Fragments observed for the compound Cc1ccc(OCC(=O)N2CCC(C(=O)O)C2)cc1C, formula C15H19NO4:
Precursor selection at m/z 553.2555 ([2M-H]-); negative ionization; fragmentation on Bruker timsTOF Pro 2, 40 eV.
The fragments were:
large (above 30% of base peak)	178.087, 276.124
medium (5-30%)	174.127
small (below 5%)	114.057, 121.064, 232.131
Collision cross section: 229.0
